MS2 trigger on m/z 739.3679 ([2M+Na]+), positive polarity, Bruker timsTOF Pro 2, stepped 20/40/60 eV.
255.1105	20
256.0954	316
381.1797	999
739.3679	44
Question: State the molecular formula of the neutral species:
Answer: C20H26N2O4
Question: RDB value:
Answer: 9
Question: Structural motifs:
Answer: carboxylic acid; amide; benzene ring
Question: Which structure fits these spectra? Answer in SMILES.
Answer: CC(=O)N1CCc2ccccc2C1CC(=O)NC1(C(=O)O)CCCCC1
